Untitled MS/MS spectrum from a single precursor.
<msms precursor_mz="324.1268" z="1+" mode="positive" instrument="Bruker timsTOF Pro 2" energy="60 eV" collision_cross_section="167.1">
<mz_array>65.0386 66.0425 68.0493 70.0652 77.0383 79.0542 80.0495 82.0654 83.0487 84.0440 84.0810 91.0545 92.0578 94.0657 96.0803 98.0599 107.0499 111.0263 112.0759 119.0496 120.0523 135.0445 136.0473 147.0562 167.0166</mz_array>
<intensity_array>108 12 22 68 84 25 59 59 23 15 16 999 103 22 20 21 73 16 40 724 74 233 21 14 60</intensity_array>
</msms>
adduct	[M+H]+
formula	C16H21NO4S
smiles	O=S(=O)(c1ccc2c(c1)CCO2)N(CC1CCOC1)C1CC1
